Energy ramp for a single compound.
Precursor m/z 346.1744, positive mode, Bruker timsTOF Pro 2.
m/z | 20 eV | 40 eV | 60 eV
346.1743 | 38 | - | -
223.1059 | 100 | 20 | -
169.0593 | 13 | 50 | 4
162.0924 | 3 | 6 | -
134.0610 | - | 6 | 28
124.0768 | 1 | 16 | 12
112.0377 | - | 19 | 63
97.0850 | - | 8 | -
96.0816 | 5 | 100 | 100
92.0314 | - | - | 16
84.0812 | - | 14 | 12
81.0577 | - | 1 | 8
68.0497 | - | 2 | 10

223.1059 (C9H14F3N2O+) is most intense at low collision energy but is overtaken by 96.0816 (C6H10N+) at high collision energy.
- What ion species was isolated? [M+H]+
- Identify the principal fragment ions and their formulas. 223.1059 C9H14F3N2O+; 169.0593 C5H8F3N2O+; 112.0377 C3H5F3N+; 96.0816 C6H10N+; 92.0314 C3H4F2N+; 84.0812 C5H10N+; 68.0497 C4H6N+
- Write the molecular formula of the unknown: C16H22F3N3O2
- What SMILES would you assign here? COc1cccc(NC2CCN(CC(=O)NCC(F)(F)F)CC2)c1
